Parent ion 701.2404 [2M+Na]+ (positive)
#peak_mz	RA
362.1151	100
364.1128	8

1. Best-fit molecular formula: C15H21N3O4S
2. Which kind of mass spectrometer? Bruker timsTOF Pro 2
3. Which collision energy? 40 eV
4. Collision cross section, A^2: 252.7
